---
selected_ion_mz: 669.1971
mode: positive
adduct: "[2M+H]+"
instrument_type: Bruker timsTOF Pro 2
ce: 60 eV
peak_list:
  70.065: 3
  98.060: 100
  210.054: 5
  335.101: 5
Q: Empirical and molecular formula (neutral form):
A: C14H14F4N2O3
Q: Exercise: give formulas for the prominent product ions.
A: 335.101 C14H15F4N2O3+; 210.054 C8H8F4NO+; 98.060 C5H8NO+
Q: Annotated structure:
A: c1(NC(=O)C2CCCC(=O)N2)ccc(F)cc1OCC(F)(F)F
